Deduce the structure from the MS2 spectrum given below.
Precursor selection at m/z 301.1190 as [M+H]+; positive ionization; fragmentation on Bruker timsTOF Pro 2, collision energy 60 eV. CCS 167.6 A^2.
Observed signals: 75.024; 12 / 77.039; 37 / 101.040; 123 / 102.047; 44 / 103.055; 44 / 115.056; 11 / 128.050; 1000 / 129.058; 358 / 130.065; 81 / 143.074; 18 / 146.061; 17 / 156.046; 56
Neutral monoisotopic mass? 300.1110. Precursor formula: C16H17N2O4+. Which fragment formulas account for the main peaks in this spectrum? 156.046 C10H6NO+; 129.058 C9H7N+; 128.050 C9H6N+. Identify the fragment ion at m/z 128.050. C9H6N+. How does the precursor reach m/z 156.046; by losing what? C6H11NO3. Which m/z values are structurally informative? 77.039 = phenyl. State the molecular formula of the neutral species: C16H16N2O4. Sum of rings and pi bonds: 10. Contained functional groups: carboxylic acid, amide, benzene ring, pyridine, morpholine. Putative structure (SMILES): O=C(O)CC1COCCN1C(=O)c1cncc2ccccc12.
